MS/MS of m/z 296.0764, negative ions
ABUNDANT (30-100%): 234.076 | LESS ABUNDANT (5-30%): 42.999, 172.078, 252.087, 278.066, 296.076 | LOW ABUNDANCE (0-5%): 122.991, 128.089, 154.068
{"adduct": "[M-H]-", "formula": "C12H16BNO5S", "rdbe": "6", "smiles": "O=C(O)CC1CCC(NC(=O)Cc2cccs2)B(O)O1", "name": "Vaborbactam", "instrument": "Orbitrap ID-X", "collision_energy": "NCE 30"}
